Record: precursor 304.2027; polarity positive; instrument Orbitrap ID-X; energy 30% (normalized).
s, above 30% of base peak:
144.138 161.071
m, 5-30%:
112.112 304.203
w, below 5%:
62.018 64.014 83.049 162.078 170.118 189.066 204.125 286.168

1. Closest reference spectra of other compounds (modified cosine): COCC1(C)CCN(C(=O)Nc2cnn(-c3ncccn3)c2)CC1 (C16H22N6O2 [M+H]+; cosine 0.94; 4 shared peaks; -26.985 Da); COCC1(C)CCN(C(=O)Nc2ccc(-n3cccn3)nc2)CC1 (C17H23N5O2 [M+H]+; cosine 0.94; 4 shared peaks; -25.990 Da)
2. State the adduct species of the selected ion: [M+H]+
3. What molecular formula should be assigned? C17H25N3O2
4. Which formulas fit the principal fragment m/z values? 161.071 C9H9N2O+, 144.138 C8H18NO+, 112.112 C7H14N+
5. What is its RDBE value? 7
6. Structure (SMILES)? C1CC1c1cccc(NC(=O)N2CCC(OC)C(C)(C)C2)n1
